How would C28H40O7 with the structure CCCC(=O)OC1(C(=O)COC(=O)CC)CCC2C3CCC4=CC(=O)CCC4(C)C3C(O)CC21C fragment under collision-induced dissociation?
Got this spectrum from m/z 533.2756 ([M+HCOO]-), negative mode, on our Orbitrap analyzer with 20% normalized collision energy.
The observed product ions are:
peak_mz & I(rel) \\
44.9977 & 100 \\
87.0445 & 14 \\
